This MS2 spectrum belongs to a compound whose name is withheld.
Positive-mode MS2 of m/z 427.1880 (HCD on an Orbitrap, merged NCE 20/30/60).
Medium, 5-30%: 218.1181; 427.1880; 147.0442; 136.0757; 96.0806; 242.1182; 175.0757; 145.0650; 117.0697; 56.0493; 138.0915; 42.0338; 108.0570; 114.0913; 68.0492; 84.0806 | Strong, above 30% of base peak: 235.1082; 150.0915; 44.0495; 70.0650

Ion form [M+H]+; neutral M computed as 427.1880 - 1.0073 = 426.1807.
Neutral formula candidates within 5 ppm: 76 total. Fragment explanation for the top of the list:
C20H27FN2O7 +1.2 ppm, 100%
C21H23FN6O3 -2.0 ppm, 100%
C16H26N8O4S +2.2 ppm, 100%
C12H25F2N10O3P -2.2 ppm, 100%
C23H26N2O6 +3.8 ppm, 100%
Candidate C23H26N2O6 preferred (+3.8 ppm, RDBE 12); candidates such as C20H27FN2O7 achieve the same coverage only with more heteroatom kinds.
Assigned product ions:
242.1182 C15H16NO2+, loss of C8H11NO4
235.1082 C12H15N2O3+, loss of C11H12O3
218.1181 C13H16NO2+, loss of C10H11NO4
150.0915 C9H12NO+, loss of C14H15NO5
147.0442 C9H7O2+, loss of C14H20N2O4
136.0757 C8H10NO+, loss of C15H17NO5
96.0806 C6H10N+, loss of C17H17NO6
70.0650 C4H8N+, loss of C19H19NO6
44.0495 C2H6N+, loss of C21H21NO6
Here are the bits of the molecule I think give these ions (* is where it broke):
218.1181 *CN1CCC(*)(c2ccc3c(c2)OCO3)CC1
136.0757 *CN(*)c1ccc(OC)cc1
Taken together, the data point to Panamesine (C23H26N2O6; C1(=O)OC(CN2CCC(O)(c3ccc4c(c3)OCO4)CC2)CN1c1ccc(OC)cc1).
Chemical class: Piperidines / Phenylpiperidines
